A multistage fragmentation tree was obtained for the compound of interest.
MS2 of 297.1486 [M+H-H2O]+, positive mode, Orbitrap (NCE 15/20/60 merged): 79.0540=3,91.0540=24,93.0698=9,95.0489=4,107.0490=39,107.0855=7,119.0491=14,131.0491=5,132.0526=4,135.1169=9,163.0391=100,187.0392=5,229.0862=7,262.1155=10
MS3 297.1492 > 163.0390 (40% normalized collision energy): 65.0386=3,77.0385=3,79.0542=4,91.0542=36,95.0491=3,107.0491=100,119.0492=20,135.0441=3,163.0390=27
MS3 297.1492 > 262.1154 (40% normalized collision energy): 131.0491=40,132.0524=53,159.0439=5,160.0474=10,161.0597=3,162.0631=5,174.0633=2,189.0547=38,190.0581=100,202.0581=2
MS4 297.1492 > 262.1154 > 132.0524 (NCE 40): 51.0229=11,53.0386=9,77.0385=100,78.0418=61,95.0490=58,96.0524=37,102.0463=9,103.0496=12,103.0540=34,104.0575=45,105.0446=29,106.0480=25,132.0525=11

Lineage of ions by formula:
C19H21O3+ -(C10H14)-> C9H7O3+
{"formula": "C19H22O4", "np_class": "Shikimates and Phenylpropanoids; Coumarins; Simple coumarins", "smiles": "CC(C)=CC(O)CC(C)=CCOc1ccc2ccc(=O)oc2c1", "name": "Anisocoumarin h"}
